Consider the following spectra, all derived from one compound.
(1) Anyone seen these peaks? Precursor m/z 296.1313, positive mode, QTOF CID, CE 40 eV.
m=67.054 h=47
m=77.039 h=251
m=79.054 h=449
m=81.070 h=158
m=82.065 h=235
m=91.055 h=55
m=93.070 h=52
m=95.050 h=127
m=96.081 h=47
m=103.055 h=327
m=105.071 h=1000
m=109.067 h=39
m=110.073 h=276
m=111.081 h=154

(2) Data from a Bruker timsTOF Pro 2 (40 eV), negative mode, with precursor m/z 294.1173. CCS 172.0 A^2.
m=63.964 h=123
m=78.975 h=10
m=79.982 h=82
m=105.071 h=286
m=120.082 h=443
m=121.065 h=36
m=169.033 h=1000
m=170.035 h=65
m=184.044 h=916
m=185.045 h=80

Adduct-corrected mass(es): 295.1240 from 296.1313 as [M+H]+, 295.1246 from 294.1173 as [M-H]-.
What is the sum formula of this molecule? C15H21NO3S. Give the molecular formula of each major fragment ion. from the [M+H]+ precursor, 110.073 C7H10O+; 105.071 C8H9+; 103.055 C8H7+; 79.054 C6H7+; 77.039 C6H5+. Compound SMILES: CCc1cccc(S(=O)(=O)NC2CC23CCOCC3)c1. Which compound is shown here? 3-ethyl-N-{6-oxaspiro[2.5]octan-1-yl}benzene-1-sulfonamide.
